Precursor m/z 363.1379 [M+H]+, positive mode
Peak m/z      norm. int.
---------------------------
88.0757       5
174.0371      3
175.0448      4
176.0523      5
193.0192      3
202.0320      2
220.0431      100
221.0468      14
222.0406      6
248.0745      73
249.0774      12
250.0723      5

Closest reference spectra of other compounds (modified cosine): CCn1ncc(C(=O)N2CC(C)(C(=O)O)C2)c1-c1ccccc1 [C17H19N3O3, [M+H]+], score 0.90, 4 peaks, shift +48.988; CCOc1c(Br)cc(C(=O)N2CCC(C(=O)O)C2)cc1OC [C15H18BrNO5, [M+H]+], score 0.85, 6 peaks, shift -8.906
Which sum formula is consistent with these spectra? C18H22N2O4S
RDBE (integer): 9
Top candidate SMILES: CCOC(=O)c1cc2cc(NC(C)C(=O)N3CCOCC3)ccc2s1
Instrument: Bruker timsTOF Pro 2
CE: 40 eV
CCS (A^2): 194.3
